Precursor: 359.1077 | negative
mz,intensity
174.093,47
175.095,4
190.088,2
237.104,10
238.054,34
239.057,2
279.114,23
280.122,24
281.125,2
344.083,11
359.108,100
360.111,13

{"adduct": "[M-H]-", "neutral_mass": "360.1144", "candidate_formulas": "C18H20N2O4S (+1.7 ppm), C19H13FN6O (+4.1 ppm), C10H16F4N6O4 (-5.4 ppm), C11H25N2O7PS (+8.2 ppm); 107 CHNOPSFCl formulas within 10 ppm", "formula": "C18H20N2O4S", "neutral_losses": "CH3 (a methyl radical) to 344.083", "smiles": "COc1ccccc1NS(=O)(=O)c1ccc2c(c1)CCCN2C(C)=O", "name": "1-acetyl-N-(2-methoxyphenyl)-1,2,3,4-tetrahydroquinoline-6-sulfonamide", "instrument": "Bruker timsTOF Pro 2", "collision_energy": "20/40/60 eV combined", "ccs": "185.9"}
